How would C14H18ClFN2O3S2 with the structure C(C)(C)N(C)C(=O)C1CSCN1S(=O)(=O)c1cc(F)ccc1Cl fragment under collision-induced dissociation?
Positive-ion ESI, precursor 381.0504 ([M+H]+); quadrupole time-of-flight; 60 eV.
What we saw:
128.991|100%
86.006|27% <C3H4NS+>
156.997|20%
108.985|10%
88.022|10% <C3H6NS+>
176.958|4%
192.952|3% <C6H3ClFO2S+>
86.097|3% <C5H12N+>
148.963|2%
